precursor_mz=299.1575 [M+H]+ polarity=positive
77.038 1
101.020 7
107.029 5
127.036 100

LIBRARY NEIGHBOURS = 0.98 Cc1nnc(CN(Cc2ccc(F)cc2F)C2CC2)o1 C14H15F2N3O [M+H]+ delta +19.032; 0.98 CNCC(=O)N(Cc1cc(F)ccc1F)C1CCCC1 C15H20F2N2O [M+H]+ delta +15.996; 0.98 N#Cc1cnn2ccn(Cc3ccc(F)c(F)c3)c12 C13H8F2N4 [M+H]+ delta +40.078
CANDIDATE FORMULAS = C15H20F2N2O2 (+3.2 ppm), C20H23Cl (+4.7 ppm), C18H19FN2O (+7.0 ppm), C10H23FN4O3S (+9.2 ppm); 26 CHNOPSFCl formulas within 10 ppm
FORMULA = C15H20F2N2O2
SMILES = CNC(=O)C1(COC)CCCN1Cc1cc(F)ccc1F
INSTRUMENT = Bruker timsTOF Pro 2
COLLISION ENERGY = 60 eV
CCS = 164.3
